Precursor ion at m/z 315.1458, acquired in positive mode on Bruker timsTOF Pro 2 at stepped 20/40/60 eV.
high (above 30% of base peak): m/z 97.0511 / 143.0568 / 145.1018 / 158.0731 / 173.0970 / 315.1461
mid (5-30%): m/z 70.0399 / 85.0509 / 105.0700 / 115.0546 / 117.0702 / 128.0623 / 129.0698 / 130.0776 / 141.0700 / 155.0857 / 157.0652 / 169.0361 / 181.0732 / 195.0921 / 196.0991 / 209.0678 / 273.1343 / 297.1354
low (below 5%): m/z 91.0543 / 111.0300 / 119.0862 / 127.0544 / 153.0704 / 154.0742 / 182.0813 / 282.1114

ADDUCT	[M+H]+
CANDIDATE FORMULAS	C13H27FO3S2 (-0.1 ppm), C9H24ClN6O2P (-0.5 ppm), C16H18N4O3 (+2.0 ppm), C13H22ClF3N2O (+4.0 ppm), C12H24ClFN2O4 (-7.4 ppm); 41 CHNOPSFCl formulas within 10 ppm
FORMULA	C16H18N4O3
FRAGMENTS	145.1018 C11H13+; 143.0568 C4H7N4O2+; 97.0511 C3H5N4+
SMILES	Cc1ccc(C2CC2C(=O)Nc2ncn(CC(=O)O)n2)cc1C
